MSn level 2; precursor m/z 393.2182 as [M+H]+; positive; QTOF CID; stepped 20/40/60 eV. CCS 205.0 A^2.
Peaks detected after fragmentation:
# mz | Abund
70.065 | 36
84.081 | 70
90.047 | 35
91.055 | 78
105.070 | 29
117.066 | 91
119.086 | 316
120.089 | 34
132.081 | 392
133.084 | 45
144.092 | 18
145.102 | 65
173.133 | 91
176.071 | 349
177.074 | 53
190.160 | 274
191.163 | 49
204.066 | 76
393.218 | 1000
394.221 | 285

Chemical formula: C24H28N2O3
What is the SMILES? O1CCN(c2ccc(CC(=O)N3CCCC(c4ccc(CC)cc4)C3)cc2)C1=O
